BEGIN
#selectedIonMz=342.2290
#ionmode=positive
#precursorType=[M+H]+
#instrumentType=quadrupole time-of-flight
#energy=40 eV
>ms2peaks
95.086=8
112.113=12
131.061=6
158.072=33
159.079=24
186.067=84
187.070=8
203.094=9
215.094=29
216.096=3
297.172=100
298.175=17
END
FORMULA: C19H27N5O
GROUPS: amide, tertiary amine, benzene ring, piperidine
SMILES: c1cc(CC(=O)N2CCC(CC)(N(C)C)CC2)ccc1-n1cnnc1
